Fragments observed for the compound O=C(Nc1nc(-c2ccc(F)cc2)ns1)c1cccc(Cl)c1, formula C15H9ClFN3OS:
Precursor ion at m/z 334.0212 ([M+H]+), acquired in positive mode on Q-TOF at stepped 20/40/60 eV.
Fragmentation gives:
74.015:4 75.023:10 111.000:87 138.995:100 197.018:2 212.989:3 334.022:82
